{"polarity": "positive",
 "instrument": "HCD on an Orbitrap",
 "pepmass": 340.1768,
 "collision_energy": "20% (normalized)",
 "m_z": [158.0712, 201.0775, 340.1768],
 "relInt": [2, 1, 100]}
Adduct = [M+H]+
Formula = C18H21N5O2
Precursor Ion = C18H22N5O2+
Smiles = c1cc(N2C(=O)N(C)C3(CCCCC3)C2=O)n(Cc2ccccn2)n1
